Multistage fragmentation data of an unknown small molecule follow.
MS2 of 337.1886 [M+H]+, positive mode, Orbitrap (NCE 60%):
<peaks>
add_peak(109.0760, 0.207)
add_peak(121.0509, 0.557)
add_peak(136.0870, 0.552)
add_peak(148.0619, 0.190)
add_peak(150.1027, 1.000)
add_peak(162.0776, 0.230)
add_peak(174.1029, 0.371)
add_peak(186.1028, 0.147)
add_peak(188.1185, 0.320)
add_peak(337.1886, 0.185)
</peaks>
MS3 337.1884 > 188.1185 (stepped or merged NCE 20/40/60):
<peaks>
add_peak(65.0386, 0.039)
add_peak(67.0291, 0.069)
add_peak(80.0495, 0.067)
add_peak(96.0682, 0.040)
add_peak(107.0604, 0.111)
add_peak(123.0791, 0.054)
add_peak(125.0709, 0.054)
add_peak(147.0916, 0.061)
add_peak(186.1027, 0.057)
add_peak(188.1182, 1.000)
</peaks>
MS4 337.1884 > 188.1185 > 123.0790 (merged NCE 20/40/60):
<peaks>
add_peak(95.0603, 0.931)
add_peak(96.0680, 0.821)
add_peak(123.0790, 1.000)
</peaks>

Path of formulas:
C17H21N8+ -(C6H7N5)-> C11H14N3+ -(C5H5)-> C6H9N3+
Provide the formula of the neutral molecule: C17H20N8
Deduced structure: Cc1cc(C)nc(N2CC3CN(c4ccc5nncn5n4)CC3C2)n1
Putative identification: 4,6-dimethyl-2-(5-{[1,2,4]triazolo[4,3-b]pyridazin-6-yl}-octahydropyrrolo[3,4-c]pyrrol-2-yl)pyrimidine
